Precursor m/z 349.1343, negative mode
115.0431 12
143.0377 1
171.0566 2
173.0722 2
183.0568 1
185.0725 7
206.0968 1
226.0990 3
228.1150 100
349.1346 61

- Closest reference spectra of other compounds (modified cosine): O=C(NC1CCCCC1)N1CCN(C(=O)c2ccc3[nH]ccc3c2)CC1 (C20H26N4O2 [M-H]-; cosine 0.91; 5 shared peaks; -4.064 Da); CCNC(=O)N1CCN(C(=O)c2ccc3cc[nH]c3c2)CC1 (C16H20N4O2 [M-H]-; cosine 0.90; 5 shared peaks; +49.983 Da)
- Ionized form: [M-H]-
- Formulas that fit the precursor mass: C11H25F2N2O6P (-0.7 ppm), C16H22N4O3S (+0.9 ppm), C17H15FN8 (+3.4 ppm), C16H25ClF2N2S (+5.9 ppm); 70 CHNOPSFCl formulas within 10 ppm
- Which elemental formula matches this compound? C16H22N4O3S
- SMILES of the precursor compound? CC(C)NS(=O)(=O)N1CCN(C(=O)c2ccc3[nH]ccc3c2)CC1
- MS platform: Bruker timsTOF Pro 2
- Which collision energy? 20/40/60 eV combined
- Collision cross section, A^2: 187.7
